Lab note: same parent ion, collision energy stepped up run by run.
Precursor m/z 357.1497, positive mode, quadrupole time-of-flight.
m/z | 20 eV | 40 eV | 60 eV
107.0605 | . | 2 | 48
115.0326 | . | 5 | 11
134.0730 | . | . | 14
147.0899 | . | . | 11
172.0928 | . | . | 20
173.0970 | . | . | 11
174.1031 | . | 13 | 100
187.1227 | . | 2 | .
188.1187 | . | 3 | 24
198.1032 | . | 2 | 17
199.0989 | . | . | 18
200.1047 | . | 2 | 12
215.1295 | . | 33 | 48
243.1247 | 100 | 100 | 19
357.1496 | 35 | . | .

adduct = [M+H]+
fragments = 243.1247 C13H15N4O+; 215.1295 C12H15N4+; 199.0989 C11H11N4+; 198.1032 C12H12N3+; 115.0326 C4H7N2S+; 107.0605 C6H7N2+
formula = C17H20N6OS
name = 2-[1-(4,6-dimethylpyrimidin-2-yl)-3,5-dimethyl-1H-pyrazol-4-yl]-N-(4-methyl-1,3-thiazol-2-yl)acetamide
smiles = Cc1cc(C)nc(-n2nc(C)c(CC(=O)Nc3nc(C)cs3)c2C)n1
